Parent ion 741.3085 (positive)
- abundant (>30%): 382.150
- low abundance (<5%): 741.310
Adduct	[2M+Na]+
Formula	C17H21N5O4
Instrument	Bruker timsTOF Pro 2
Collision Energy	20 eV
Ccs	257.4
